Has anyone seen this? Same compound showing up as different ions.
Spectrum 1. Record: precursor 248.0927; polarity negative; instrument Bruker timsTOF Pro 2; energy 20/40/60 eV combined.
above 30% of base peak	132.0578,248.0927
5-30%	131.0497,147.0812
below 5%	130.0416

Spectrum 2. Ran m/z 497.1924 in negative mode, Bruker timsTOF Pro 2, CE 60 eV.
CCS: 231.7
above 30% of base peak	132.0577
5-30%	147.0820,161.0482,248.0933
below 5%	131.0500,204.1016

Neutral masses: 249.1000 from 248.0927 as [M-H]-; 249.0998 from 497.1924 as [2M-H]-.
Formula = C13H15NO4
Fragments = from the [M-H]- precursor, 147.0812 C10H11O-; 132.0578 C9H8O-; 131.0497 C9H7O-
Smiles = COc1ccc(C2C(C(=O)O)CC(=O)N2C)cc1
